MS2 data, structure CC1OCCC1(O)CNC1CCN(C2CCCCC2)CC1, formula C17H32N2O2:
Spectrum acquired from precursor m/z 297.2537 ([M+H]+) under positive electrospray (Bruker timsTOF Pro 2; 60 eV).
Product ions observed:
mz,intensity,formula
84.0813,100,C5H10N+
83.0862,86,C6H11+
166.1597,38,C11H20N+
82.0659,17,C5H8N+
81.0713,9,C6H9+
164.1450,5,C11H18N+
67.0546,5,C5H7+
79.0547,3,C6H7+
98.0964,3,C6H12N+
70.0668,3,C4H8N+
124.1130,3,C8H14N+
68.0496,3,C4H6N+
